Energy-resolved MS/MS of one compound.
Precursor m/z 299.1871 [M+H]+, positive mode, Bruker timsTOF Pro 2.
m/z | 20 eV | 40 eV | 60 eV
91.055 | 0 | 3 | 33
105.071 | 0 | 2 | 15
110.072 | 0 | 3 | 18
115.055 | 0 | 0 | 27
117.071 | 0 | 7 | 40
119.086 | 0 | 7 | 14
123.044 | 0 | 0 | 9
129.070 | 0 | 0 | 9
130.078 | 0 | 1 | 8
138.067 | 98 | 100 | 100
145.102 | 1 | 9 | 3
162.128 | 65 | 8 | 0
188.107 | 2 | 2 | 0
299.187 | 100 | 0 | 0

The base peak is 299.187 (C17H23N4O+) when the collision energy is low and 138.067 (C6H8N3O+) when it is high.
Question: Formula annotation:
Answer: C17H22N4O
Question: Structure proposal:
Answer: c1(C)cc(NC(=O)N2CCCc3ccccc3CC2)n(C)n1
